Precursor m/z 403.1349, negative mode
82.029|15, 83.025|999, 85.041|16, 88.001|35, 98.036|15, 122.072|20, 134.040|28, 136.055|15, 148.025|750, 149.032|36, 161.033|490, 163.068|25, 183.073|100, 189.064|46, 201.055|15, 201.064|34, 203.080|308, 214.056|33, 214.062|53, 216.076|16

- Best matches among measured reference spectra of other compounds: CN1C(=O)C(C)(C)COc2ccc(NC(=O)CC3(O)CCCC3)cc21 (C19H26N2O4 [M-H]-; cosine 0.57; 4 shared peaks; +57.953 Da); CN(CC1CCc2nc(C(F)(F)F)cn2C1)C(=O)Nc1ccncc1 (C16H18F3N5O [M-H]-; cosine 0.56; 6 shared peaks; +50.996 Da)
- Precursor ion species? [M+HCOO]-
- Identify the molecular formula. C14H17F3N6O2
- Top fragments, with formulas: 203.080 C9H10F3N2-; 189.064 C8H8F3N2-; 183.073 C9H9F2N2-; 161.033 C6H4F3N2-; 83.025 C3H3N2O-
- Substructures: urea, imidazole, trifluoromethyl
- Propose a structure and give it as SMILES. Cc1nc(CNC(=O)NCC2CCc3nc(C(F)(F)F)cn3C2)no1
- Instrument: Bruker timsTOF Pro 2
- Collision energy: 60 eV
- Collision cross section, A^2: 188.9
